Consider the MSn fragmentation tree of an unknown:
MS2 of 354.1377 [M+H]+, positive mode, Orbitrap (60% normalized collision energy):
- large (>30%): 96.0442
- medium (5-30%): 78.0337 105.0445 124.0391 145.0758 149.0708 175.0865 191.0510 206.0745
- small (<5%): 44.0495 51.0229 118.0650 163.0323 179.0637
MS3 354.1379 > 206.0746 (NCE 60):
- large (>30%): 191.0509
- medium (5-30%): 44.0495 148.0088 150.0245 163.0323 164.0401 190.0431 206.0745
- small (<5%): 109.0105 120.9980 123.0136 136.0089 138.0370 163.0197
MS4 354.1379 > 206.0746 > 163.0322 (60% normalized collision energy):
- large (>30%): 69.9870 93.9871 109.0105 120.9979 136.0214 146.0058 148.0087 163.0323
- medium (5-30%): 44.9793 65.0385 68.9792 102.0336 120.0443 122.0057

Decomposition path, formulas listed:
C18H20N5OS+ -(C8H8N2O)-> C10H12N3S+ -(C2H5N)-> C8H7N2S+
- Suggest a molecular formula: C18H19N5OS
- Please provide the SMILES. CCc1cc2c(N3CCN(C(=O)c4ccccn4)CC3)ncnc2s1
- Annotated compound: 1-{6-ethylthieno[2,3-d]pyrimidin-4-yl}-4-(pyridine-2-carbonyl)piperazine
